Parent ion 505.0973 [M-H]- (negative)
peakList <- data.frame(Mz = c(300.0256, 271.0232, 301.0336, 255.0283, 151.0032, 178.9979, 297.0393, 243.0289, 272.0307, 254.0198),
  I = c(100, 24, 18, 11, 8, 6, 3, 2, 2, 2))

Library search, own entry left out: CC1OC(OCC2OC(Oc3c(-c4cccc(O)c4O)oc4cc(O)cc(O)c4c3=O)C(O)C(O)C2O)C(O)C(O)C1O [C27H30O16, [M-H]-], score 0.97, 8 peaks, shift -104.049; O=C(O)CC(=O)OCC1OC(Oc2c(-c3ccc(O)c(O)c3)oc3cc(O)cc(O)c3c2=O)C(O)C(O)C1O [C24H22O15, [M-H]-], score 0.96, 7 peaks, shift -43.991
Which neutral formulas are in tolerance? C26H20FN2O6P (+0.5 ppm), C17H23FN6O7S2 (-1.6 ppm), C23H22O13 (-2.9 ppm), C21H22ClF3N2O7 (-4.3 ppm), C21H25Cl2FN2O7 (+4.5 ppm); 284 CHNOPSFCl formulas within 5 ppm
Which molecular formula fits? C23H22O13
Chemical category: Flavonoids / Flavonoid glycosides
State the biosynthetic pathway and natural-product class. Shikimates and Phenylpropanoids / Flavonoids / Flavonols
Report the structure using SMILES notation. CC(=O)OCC1OC(Oc2c(-c3ccc(O)c(O)c3)oc3cc(O)cc(O)c3c2=O)C(O)C(O)C1O
Which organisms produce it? Morus alba, Consolida oliveriana, Morus indica and others
Which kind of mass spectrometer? Orbitrap ID-X
CE: NCE 45
